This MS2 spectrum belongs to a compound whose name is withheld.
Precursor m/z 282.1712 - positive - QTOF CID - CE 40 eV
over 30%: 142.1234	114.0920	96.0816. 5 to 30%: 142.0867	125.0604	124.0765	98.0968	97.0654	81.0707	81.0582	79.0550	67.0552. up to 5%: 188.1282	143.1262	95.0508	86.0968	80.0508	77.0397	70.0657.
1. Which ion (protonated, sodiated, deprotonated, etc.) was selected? [M+H]+
2. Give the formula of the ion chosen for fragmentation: C15H24NO4+
3. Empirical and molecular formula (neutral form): C15H23NO4
4. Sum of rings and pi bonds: 5
5. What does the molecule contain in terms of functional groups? carboxylic acid; amide
6. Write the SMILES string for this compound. CCOC1CC(NC(=O)C2CC=CC2)(C(=O)O)C1(C)C
